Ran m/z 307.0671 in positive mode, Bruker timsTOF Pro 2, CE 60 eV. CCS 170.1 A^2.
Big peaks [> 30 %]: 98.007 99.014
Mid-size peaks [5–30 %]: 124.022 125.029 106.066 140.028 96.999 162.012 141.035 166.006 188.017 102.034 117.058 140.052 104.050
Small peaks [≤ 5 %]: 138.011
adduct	[M+H]+
neutral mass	306.0594
precursor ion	C15H16ClN2OS+
fragments	125.029 C6H7NS+, 124.022 C6H6NS+, 106.066 C7H8N+, 99.014 C4H5NS+, 98.007 C4H4NS+
formula	C15H15ClN2OS
rdbe	9
groups	amide, benzene ring, thiazole, aryl chloride
smiles	Cc1cccc(Cl)c1NC(=O)c1cnc(CC2CC2)s1
